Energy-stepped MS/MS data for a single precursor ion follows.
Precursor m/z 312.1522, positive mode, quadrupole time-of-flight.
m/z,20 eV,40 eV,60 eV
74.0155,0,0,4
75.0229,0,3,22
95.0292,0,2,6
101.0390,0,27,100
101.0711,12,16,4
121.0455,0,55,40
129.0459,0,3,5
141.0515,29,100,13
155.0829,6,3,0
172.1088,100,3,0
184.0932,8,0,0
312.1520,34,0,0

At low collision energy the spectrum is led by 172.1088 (C7H14N3O2+); at high energy, 101.0390 (C8H5+) takes over.
adduct	[M+H]+
formula	C15H19F2N3O2
smiles	CC(c1cc(F)ccc1F)N(C)CC(=O)N1CCNC(=O)C1
